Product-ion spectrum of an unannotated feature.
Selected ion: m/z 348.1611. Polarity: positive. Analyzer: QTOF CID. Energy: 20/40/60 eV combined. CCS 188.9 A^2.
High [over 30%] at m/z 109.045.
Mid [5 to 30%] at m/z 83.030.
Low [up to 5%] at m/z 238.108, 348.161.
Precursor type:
[M+H]+
Which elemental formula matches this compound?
C19H22FNO4
2D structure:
O=C(O)C12CC(C(=O)N3CCC(OCc4ccc(F)cc4)CC3)(C1)C2
